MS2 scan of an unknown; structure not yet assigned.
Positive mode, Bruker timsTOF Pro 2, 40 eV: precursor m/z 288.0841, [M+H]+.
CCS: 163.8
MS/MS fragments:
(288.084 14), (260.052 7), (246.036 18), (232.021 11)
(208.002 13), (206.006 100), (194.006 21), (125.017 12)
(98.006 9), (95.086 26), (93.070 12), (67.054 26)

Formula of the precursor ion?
C11H18N3O2S2+
Which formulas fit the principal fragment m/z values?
246.036 C8H12N3O2S2+; 208.002 C8H6N3S2+; 206.006 C5H8N3O2S2+; 194.006 C4H8N3O2S2+; 125.017 C5H5N2S+; 95.086 C7H11+; 93.070 C7H9+; 67.054 C5H7+
The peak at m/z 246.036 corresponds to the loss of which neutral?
C3H6
Anyone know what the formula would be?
C11H17N3O2S2
Q: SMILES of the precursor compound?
C=CC1CCCCN1c1nc(C)c(S(N)(=O)=O)s1
Proposed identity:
2-(2-ethenylpiperidin-1-yl)-4-methyl-1,3-thiazole-5-sulfonamide
